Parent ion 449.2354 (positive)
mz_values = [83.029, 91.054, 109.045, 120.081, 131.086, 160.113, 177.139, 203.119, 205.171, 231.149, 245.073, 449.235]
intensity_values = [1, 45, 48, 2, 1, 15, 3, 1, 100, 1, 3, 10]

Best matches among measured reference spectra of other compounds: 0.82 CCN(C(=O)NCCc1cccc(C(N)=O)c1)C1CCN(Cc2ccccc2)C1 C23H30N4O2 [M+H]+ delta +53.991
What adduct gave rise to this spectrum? [M+H]+
Which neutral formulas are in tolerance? C18H31ClF2N8O (+0.9 ppm), C26H29FN4O2 (+1.5 ppm), C16H36N2O12 (+2.9 ppm); 144 CHNOPSFCl formulas within 10 ppm
What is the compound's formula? C26H29FN4O2
Canonical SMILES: C1C(N(CC)C(=O)Nc2cccn(Cc3ccc(F)cc3)c2=O)CCN1Cc1ccccc1
Known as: 3-(1-benzylpyrrolidin-3-yl)-3-ethyl-1-{1-[(4-fluorophenyl)methyl]-2-oxo-1,2-dihydropyridin-3-yl}urea
Instrument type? Bruker timsTOF Pro 2
Which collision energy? stepped 20/40/60 eV
Collision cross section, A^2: 215.9
